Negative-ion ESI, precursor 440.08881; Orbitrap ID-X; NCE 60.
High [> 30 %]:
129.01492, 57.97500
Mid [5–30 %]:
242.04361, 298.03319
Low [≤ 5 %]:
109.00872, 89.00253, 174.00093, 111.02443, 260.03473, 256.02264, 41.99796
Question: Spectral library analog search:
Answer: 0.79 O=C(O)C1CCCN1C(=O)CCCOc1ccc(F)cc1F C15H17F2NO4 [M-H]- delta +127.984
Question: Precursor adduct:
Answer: [M-H]-
Question: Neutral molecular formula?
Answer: C22H17F2N3O3S
Question: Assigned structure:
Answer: Cc1nc2scc(-c3cccc(NC(=O)COc4ccc(F)cc4F)c3)n2c(=O)c1C
